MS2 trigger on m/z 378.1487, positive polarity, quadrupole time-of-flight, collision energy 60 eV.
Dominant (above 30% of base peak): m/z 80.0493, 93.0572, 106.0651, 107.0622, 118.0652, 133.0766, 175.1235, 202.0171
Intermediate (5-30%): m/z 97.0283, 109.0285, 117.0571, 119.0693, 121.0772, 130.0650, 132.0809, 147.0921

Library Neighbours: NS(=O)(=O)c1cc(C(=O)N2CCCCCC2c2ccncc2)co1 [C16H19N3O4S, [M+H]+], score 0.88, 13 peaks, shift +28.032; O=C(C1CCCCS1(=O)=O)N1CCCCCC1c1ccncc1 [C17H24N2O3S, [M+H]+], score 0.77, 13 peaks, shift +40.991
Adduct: [M+H]+
Formula: C18H23N3O4S
Rdbe: 9
Smiles: CNS(=O)(=O)c1cc(C(=O)N2CCCCCC2c2ccncc2)c(C)o1
